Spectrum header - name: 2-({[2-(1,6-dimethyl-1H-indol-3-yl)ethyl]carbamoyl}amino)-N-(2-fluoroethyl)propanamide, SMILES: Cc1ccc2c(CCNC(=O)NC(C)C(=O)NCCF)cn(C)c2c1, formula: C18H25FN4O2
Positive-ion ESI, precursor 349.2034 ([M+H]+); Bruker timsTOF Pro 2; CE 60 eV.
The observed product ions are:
>30%: [172.1122 [C12H14N+]	157.0892]
5-30%: [156.0816	145.0889	131.0798 [C5H11N2O2+]]
<5%: [171.1049	170.0974	144.0815	142.0652 [C10H8N+]	130.0657	129.0708	91.0545]
